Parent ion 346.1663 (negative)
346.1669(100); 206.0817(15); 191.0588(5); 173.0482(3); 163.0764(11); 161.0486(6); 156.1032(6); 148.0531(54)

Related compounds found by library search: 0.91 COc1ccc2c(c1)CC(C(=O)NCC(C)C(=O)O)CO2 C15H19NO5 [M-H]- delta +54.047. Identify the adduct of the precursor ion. [M-H]-. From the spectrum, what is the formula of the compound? C19H25NO5. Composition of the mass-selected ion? C19H24NO5-. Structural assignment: COc1ccc2c(c1)CC(C(=O)NCC1(C(=O)O)CCCCC1)CO2. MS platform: Bruker timsTOF Pro 2. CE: stepped 20/40/60 eV. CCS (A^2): 195.7.
